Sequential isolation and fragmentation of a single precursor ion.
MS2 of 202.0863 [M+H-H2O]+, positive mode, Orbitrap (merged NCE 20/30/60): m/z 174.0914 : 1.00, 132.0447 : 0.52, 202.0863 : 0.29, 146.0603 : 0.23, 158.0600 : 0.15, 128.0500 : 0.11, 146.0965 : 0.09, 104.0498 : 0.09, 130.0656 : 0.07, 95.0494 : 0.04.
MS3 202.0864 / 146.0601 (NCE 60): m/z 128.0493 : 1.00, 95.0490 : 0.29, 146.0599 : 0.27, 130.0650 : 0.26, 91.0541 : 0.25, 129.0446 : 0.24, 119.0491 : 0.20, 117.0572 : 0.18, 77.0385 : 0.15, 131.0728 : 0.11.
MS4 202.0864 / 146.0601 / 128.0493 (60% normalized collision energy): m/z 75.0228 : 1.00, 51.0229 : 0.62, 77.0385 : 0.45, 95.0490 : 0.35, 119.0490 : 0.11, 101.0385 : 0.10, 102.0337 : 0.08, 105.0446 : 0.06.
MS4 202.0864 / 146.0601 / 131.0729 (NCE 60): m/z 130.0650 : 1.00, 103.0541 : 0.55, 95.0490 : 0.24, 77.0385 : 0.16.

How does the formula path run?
C12H12NO2+, minus C3H4O gives C9H8NO+, minus H2O gives C9H6N+
1. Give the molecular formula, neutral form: C12H13NO3
2. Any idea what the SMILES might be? O=C(O)CCC1Cc2ccccc2NC1=O
3. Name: 3-(2-oxo-1,2,3,4-tetrahydroquinolin-3-yl)propanoic acid
